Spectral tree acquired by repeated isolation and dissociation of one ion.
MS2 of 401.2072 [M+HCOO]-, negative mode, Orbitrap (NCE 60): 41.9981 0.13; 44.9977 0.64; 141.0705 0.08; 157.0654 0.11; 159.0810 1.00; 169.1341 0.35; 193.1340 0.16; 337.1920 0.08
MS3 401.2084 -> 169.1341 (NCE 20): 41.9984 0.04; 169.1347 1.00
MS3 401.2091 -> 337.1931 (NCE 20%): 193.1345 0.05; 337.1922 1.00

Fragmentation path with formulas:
C22H29N2O5- -(C13H12O4)-> C9H17N2O-
C22H29N2O5- -(CH4O3)-> C21H25N2O2-
What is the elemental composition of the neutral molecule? C21H28N2O3. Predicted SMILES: CC1(C)CCC(NC(=O)C2CC23CCOc2ccccc23)(C(N)=O)CC1.
